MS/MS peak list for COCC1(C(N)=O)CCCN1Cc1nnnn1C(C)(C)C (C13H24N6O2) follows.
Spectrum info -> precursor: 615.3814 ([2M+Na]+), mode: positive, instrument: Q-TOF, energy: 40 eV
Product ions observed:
s [over 30%]: [263.123 319.186]
m [5 to 30%]: [193.095]
w [up to 5%]: [235.119]
Ion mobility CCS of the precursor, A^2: 239.9
